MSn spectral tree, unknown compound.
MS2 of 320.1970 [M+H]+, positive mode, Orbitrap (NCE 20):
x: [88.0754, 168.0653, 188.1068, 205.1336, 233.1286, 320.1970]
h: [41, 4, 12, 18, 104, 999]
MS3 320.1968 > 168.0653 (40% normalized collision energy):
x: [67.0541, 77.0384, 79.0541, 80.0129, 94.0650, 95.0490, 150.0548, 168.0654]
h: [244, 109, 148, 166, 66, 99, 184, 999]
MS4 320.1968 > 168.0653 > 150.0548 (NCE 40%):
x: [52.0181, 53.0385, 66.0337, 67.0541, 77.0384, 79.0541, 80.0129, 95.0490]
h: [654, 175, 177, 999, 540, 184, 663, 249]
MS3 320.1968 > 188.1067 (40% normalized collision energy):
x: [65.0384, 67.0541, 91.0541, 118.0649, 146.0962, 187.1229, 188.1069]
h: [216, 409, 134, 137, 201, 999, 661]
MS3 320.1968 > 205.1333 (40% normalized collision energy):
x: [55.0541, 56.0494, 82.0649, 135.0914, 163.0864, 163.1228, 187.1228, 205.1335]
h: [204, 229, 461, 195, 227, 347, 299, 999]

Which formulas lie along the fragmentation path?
C17H26N3O3+ -(C5H9NO2)-> C12H17N2O+
Neutral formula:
C17H25N3O3
Structure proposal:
C1CCc2c(C(=O)NCC3(N4CCOCC4)CCC3)noc2C1
Identify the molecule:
N-{[1-(morpholin-4-yl)cyclobutyl]methyl}-4,5,6,7-tetrahydro-1,2-benzoxazole-3-carboxamide
